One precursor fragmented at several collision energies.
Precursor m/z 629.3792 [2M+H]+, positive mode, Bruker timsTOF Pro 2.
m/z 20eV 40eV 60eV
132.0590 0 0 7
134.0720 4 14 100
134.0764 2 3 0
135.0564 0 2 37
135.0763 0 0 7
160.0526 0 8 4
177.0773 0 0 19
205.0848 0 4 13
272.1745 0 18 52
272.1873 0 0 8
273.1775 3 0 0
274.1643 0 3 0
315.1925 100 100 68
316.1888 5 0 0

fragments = 315.1925 C16H23N6O+; 205.0848 C8H9N6O+
formula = C16H22N6O
smiles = C1C(C)CC(C)CC1NC(=O)c1cccc(-n2nnnc2N)c1
